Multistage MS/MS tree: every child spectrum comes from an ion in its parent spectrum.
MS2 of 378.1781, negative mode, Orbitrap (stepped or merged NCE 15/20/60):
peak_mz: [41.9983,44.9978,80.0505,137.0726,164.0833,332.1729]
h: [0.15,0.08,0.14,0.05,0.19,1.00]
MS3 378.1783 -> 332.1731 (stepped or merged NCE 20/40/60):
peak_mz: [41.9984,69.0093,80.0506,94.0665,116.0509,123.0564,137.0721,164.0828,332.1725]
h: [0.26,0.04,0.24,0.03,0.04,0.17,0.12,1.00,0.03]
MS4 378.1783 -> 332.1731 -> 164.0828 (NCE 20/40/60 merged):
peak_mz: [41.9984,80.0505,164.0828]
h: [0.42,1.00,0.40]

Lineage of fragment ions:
C17H24N5O5- -(CH2O2)-> C16H22N5O3- -(C8H12N2O2)-> C8H10N3O-
Which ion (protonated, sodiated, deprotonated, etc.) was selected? [M+HCOO]-. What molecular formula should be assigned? C16H23N5O3. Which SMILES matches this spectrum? CC1=NNC(=O)C1CCNC(=O)c1nn(C)c2c1CC(C)OC2C.
